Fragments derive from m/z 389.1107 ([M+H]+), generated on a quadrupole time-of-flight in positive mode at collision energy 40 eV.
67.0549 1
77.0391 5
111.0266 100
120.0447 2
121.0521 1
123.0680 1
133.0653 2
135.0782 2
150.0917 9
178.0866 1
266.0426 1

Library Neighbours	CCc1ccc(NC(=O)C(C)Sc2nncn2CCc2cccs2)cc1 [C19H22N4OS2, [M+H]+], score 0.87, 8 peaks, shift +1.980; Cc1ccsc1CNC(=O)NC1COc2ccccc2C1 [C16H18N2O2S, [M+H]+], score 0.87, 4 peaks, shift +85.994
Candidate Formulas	C18H20N4O2S2 (+1.7 ppm), C13H22ClFN2O8 (-3.7 ppm), C11H17N8O6P (+6.6 ppm), C21H22FO2PS (-7.2 ppm); 168 CHNOPSFCl formulas within 10 ppm
Formula	C18H20N4O2S2
Precursor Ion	C18H21N4O2S2+
Fragments	150.0917 C9H12NO+, 111.0266 C6H7S+, 77.0391 C6H5+
Diagnostic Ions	77.0391 = phenyl
Groups	amide; methoxy; thioether; benzene ring; thiophene
Smiles	COc1ccccc1NC(=O)C(C)Sc1nncn1CCc1cccs1
